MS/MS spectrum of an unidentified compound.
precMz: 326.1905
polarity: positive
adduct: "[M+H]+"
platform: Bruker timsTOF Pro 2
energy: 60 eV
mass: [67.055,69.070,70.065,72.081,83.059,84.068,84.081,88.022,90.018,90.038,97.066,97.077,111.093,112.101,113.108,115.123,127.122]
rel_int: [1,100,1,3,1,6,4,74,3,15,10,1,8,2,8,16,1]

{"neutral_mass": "325.1824", "precursor_ion": "C16H28N3O2S+", "fragments": "115.123 C6H15N2+; 97.066 C6H9O+; 90.038 C3H8NS+; 88.022 C3H6NS+; 69.070 C5H9+", "formula": "C16H27N3O2S", "rdbe": "5", "groups": "amide; tertiary amine; thioether; piperazine", "smiles": "CCN1CCN(C(=O)C2CSCN2C(=O)C2CCCC2)CC1"}
